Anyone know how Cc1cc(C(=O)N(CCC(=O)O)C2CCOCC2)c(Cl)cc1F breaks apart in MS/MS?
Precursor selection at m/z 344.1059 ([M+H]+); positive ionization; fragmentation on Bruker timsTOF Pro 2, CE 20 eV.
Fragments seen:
peaks = {114.092: (5.3, "C6H12NO+"), 171.001: (100.0, "C8H5ClFO+"), 242.038: (13.9, "C11H10ClFNO2+"), 260.049: (10.2, "C11H12ClFNO3+"), 284.085: (3.0, "C14H16ClFNO2+"), 326.096: (11.7, "C16H18ClFNO3+"), 344.107: (5.6, "C16H20ClFNO4+")}
